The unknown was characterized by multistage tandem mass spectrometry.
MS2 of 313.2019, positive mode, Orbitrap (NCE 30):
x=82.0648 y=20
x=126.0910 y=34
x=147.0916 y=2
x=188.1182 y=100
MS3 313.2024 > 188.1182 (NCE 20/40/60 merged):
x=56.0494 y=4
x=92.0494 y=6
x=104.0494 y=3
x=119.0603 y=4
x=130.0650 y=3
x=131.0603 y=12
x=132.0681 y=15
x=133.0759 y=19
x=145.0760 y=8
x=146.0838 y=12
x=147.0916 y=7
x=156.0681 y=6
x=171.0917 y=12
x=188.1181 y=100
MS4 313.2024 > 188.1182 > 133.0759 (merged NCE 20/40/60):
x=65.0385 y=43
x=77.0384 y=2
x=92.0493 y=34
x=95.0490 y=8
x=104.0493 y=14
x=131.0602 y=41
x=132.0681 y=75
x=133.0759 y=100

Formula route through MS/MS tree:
C18H25N4O+ -(C7H11NO)-> C11H14N3+ -(C3H5N)-> C8H9N2+
Adduct: [M+H]+
Formula: C18H24N4O
Smiles: Cc1cc(C)n(-c2ccccc2NC(=O)CCC2CCNC2)n1
